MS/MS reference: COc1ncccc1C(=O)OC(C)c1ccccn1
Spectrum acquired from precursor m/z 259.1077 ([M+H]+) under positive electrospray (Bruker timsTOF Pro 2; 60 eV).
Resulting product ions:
77.0392[8](C6H5+)  78.0342[100](C5H4N+)  79.0553[3]  80.0500[8](C5H6N+)  106.0294[3](C6H4NO+)  106.0658[48](C7H8N+)  108.0450[4](C6H6NO+)  136.0400[4](C7H6NO2+)
